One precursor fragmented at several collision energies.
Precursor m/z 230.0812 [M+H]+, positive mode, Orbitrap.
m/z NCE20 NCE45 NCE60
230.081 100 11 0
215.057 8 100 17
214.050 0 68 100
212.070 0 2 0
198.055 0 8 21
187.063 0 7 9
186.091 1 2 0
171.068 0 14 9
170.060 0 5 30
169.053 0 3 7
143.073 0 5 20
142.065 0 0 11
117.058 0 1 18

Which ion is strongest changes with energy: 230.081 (C13H12NO3+) at the low end, 214.050 (C12H8NO3+) at the high end.
Determine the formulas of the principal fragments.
215.057 C12H9NO3+, 214.050 C12H8NO3+, 198.055 C12H8NO2+, 171.068 C11H9NO+, 170.060 C11H8NO+, 143.073 C10H9N+, 142.065 C10H8N+
Anyone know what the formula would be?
C13H11NO3
Propose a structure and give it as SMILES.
O(C)c1ccc(C(=O)O)cc1-c1ccccn1
